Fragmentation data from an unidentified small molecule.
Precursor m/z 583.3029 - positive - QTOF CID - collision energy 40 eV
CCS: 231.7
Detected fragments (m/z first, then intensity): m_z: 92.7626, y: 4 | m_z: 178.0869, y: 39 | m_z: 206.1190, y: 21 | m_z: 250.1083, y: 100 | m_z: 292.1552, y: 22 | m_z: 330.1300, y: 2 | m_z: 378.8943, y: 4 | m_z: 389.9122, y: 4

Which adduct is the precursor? [2M+H]+
Report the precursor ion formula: C32H43N2O8+
Write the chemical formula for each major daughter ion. 292.1552 C16H22NO4+; 250.1083 C13H16NO4+; 206.1190 C12H16NO2+; 178.0869 C10H12NO2+
Note: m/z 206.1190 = C12H16NO2+
Which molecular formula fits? C16H21NO4
Total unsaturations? 7
What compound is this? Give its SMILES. CC(C)Oc1ccc(C(=O)O)cc1NC(=O)C(C)C1CC1
